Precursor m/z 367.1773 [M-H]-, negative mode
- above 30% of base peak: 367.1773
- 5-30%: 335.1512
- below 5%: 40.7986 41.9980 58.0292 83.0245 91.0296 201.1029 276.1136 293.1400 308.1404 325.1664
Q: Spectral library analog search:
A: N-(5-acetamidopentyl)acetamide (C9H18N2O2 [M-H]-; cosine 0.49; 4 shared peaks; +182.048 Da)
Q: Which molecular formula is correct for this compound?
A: C20H24N4O3
Q: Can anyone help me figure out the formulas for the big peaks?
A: 335.1512 C19H19N4O2-; 325.1664 C18H21N4O2-
Q: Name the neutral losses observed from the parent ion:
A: CH4O (methanol) to 335.1512
Q: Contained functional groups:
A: amide; methoxy; benzene ring; indole; pyrrolidine
Q: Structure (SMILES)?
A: CCc1cccc2c(CC(=O)N3CC(OC)CC3c3nnc(C)o3)c[nH]c12
Q: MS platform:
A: Orbitrap ID-X
Q: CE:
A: NCE 20
